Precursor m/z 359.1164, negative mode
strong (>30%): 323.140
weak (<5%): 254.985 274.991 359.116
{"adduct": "[M+Cl]-", "candidate_formulas": "C19H20N2O3 (-1.2 ppm), C12H17FN8O2 (+3.5 ppm), C19H23ClF2 (+4.2 ppm); 22 CHNOPSFCl formulas within 5 ppm", "formula": "C19H20N2O3", "precursor_ion": "C19H20ClN2O3-", "neutral_losses": "ClH (hydrogen chloride) to 323.140", "smiles": "O=C(Nc1cnc2c(c1)COCC2)c1cccc(C2CCOC2)c1", "instrument": "Orbitrap ID-X", "collision_energy": "NCE 15%"}
